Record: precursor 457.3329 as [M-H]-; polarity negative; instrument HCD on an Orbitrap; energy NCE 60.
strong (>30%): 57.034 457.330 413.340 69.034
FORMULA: C29H46O4
FRAGMENTS: 413.340 C28H45O2-; 69.034 C4H5O-; 57.034 C3H5O-
NAME: Platanic acid
SMILES: CC(=O)C1CCC2(C(=O)O)CCC3(C)C(CCC4C5(C)CCC(O)C(C)(C)C5CCC43C)C12
